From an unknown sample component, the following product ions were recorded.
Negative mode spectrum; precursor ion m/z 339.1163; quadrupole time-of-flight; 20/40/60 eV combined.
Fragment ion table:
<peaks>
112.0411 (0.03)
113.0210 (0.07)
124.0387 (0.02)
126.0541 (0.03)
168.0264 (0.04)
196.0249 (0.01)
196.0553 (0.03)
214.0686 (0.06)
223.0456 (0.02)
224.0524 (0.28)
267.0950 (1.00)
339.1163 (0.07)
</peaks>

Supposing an [M-H]- ion, M works out to 339.1163 + 1.0073 = 340.1236 Da.
Formula: C16H18F2N2O4, +0.3 ppm, RDBE 8 (one of 69 candidates at 10 ppm).
Annotated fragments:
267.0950 C13H13F2N2O2-, loss of C3H4O2
224.0524 C11H8F2NO2-, loss of C5H9NO2
214.0686 C10H10F2NO2-, loss of C6H7NO2
168.0264 C8H4F2NO-, loss of C8H13NO3
113.0210 C6H3F2-, loss of C10H14N2O4
Structural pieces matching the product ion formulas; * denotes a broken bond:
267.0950 *N(Cc1ccc(F)c(F)c1)C(=O)C1CC(=O)N(C)C1
224.0524 *C(=O)CCN(Cc1ccc(F)c(F)c1)C(*)=O
214.0686 *N(CCC(=O)O)Cc1ccc(F)c(F)c1
168.0264 *C(=O)N(*)Cc1ccc(F)c(F)c1
Answer: C16H18F2N2O4, CN1CC(C(=O)N(CCC(=O)O)Cc2ccc(F)c(F)c2)CC1=O
